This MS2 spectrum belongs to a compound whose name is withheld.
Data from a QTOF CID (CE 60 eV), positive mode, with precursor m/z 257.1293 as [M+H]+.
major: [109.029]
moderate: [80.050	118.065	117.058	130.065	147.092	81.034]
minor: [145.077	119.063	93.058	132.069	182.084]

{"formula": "C15H16N2O2", "smiles": "Cc1ccoc1C(=O)N1CCCC1c1cccnc1", "name": "3-[1-(3-methylfuran-2-carbonyl)pyrrolidin-2-yl]pyridine"}
